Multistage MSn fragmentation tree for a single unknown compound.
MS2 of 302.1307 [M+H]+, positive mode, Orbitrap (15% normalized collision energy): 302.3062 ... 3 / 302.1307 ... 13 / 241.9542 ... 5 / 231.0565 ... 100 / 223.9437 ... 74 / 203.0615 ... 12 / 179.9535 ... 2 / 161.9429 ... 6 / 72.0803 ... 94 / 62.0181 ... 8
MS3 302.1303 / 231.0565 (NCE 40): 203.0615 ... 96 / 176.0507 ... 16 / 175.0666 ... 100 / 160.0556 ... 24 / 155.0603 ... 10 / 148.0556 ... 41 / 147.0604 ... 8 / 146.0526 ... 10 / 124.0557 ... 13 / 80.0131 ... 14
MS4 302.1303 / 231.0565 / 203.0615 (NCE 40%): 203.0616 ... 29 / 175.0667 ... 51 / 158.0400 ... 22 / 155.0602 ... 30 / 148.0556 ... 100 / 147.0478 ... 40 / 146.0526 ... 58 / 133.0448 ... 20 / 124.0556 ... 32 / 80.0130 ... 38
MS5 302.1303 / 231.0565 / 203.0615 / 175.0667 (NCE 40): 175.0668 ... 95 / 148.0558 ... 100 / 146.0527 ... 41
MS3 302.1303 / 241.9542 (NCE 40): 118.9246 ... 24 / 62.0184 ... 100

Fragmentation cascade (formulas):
C16H17FN3O2+, minus C4H9N gives C12H8FN2O2+, minus CO gives C11H8FN2O+, minus CO gives C10H8FN2+
formula: C16H16FN3O2
smiles: O=C(Cn1nc(-c2ccccc2F)ccc1=O)N1CCCC1
